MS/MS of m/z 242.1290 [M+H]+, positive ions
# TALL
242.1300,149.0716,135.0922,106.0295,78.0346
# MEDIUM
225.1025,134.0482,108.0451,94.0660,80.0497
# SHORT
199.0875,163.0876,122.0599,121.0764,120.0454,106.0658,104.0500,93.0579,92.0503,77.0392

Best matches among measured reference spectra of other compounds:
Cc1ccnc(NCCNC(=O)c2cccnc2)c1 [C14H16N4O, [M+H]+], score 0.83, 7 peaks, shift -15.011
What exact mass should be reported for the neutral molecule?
241.1215
What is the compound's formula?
C14H15N3O
What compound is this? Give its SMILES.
CC1c2cccn2CCN1C(=O)c1cccnc1
Which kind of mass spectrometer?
Bruker timsTOF Pro 2
Energy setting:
20/40/60 eV combined
Collision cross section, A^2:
160.5
